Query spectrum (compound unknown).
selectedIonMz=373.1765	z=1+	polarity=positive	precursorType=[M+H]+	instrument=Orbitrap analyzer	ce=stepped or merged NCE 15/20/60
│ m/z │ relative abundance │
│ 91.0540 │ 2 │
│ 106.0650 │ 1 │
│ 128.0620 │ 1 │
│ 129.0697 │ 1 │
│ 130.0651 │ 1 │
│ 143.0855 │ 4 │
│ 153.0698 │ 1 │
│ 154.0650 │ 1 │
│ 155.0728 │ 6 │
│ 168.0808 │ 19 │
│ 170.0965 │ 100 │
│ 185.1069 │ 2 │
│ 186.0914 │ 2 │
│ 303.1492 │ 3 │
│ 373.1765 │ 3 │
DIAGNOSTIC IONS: 91.0540 = benzyl/tropylium
FORMULA: C21H20N6O
SMILES: O=C(NC1CCCc2c1[nH]c1ccccc21)C(c1ccccc1)n1cnnn1
